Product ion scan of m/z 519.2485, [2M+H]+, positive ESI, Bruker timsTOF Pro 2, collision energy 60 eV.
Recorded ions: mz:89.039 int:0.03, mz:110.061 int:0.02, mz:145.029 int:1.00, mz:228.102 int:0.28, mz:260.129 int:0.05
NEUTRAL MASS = 259.1208
PRECURSOR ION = C30H35N2O6+
FORMULA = C15H17NO3
SMILES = COC1CCCN(C(=O)c2cc3ccccc3o2)C1
NAME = 1-(1-benzofuran-2-carbonyl)-3-methoxypiperidine
